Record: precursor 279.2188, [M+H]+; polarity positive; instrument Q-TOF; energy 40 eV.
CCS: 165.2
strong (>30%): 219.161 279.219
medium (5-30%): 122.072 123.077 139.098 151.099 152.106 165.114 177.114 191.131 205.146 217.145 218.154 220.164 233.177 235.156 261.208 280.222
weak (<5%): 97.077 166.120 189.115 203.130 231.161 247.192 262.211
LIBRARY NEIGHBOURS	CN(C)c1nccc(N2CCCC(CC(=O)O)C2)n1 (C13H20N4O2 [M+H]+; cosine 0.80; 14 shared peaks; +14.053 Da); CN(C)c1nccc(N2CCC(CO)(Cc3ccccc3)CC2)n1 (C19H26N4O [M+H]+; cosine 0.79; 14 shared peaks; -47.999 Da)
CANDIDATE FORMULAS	C12H27FN4O2 (-1.0 ppm), C15H26N4O (+3.1 ppm), C14H30O5 (+7.9 ppm), C12H30N4OS (-9.0 ppm); 7 CHNOPSFCl formulas within 10 ppm
FORMULA	C15H26N4O
PRECURSOR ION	C15H27N4O+
SMILES	CC(C)C1(CO)CCCN(c2ccnc(N(C)C)n2)C1
